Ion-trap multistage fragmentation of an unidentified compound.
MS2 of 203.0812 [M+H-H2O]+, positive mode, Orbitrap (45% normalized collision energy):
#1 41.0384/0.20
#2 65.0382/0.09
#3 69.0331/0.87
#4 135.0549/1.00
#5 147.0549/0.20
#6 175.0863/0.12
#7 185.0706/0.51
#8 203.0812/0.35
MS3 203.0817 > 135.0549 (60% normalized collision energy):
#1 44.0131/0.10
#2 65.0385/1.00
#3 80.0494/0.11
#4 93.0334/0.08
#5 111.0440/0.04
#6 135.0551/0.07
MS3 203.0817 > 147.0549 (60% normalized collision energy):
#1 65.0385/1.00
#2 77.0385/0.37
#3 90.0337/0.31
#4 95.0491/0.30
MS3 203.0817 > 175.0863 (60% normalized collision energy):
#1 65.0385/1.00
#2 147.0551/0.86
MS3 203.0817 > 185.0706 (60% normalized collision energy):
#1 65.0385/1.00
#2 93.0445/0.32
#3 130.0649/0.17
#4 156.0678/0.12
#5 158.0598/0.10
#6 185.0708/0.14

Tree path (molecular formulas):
C11H11N2O2+ -(C4H4O)-> C7H7N2O+
C11H11N2O2+ -(C3H4O)-> C8H7N2O+
C11H11N2O2+ -(CO)-> C10H11N2O+
C11H11N2O2+ -(H2O)-> C11H9N2O+
- Chemical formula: C11H12N2O3
- Deduced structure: O=C(O)CCCNc1nc2ccccc2o1
- What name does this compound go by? 4-[(1,3-benzoxazol-2-yl)amino]butanoic acid
